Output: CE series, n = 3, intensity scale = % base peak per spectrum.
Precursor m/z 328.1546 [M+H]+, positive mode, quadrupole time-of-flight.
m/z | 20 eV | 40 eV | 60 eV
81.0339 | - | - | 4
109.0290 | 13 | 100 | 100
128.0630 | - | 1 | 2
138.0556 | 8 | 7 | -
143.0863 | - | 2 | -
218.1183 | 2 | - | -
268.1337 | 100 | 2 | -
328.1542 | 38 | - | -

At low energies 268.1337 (C17H18NO2+) dominates the spectrum; 109.0290 (C6H5O2+) does so at high energies.
{"formula": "C19H21NO4", "smiles": "C1CN(C(=O)c2occc2C)CCC1(C(=O)OC)c1ccccc1"}
